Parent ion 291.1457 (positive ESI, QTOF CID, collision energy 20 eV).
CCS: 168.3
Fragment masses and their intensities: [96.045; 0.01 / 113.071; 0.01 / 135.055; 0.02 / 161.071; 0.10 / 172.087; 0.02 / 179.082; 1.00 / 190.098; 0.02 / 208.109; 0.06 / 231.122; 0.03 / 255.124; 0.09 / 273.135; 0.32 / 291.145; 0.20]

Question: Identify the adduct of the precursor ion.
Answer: [M+H]+
Question: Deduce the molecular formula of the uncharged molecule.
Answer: C14H18N4O3
Question: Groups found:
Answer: amide; pyrazole
Question: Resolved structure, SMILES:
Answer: c12c(C(=O)NCc3cc(C)on3)n[nH]c1C(C)OC(C)C2
